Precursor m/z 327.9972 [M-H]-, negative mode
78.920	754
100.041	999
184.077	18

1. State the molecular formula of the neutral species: C13H13BrFNO3
2. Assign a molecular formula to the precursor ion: C13H12BrFNO3-
3. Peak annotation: 100.041 C4H6NO2-, 78.920 Br-
4. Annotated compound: 1-[3-(4-bromo-2-fluorophenyl)propanamido]cyclopropane-1-carboxylic acid
5. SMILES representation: c1(CCC(=O)NC2(C(=O)O)CC2)ccc(Br)cc1F
6. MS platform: Bruker timsTOF Pro 2
7. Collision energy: 40 eV
8. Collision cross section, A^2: 168.7
